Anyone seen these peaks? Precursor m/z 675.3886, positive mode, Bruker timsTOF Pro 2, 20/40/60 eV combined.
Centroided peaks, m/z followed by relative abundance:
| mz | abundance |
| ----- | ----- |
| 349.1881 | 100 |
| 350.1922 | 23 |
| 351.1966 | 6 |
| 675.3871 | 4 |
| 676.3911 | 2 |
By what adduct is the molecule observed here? [2M+Na]+. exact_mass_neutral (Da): 326.1994. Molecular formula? C20H26N2O2.
